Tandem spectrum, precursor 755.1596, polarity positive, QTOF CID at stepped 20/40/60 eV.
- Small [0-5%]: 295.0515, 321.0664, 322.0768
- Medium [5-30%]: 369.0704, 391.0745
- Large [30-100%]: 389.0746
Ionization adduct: [2M+Na]+
Candidate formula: C17H16F2N2O3S
Which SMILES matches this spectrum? Cc1ccc(NC(=O)c2ccccc2SCC(N)=O)cc1OC(F)F
